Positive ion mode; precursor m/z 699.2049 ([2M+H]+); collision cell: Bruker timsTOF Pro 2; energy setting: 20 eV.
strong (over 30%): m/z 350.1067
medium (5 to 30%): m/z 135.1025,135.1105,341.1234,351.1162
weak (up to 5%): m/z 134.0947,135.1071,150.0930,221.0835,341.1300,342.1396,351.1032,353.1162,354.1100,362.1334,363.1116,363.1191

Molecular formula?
C17H19NO5S
Fragmentation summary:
350.1067 C17H20NO5S+
Write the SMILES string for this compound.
Cc1cc(C)cc(N(C)S(=O)(=O)c2ccc(OCC(=O)O)cc2)c1
